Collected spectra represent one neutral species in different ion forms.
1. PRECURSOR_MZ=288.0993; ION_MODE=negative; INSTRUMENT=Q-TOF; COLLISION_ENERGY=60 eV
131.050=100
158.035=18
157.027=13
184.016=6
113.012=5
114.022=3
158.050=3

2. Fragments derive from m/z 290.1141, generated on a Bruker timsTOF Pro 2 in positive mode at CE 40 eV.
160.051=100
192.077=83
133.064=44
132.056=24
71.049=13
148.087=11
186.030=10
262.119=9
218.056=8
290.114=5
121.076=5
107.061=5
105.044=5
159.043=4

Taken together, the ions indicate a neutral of 289.1066 from 288.0993 as [M-H]-, 289.1068 from 290.1141 as [M+H]+.
FORMULA: C14H15N3O4
FRAGMENTS: from the [M-H]- precursor, 184.016 C9H2N3O2-; 158.050 C9H6N2O-; 158.035 C8H4N3O-; 114.022 C7H2N2-
SMILES: O=C(OC)c1cnn2ccc(NC(=O)C3CCCO3)cc12
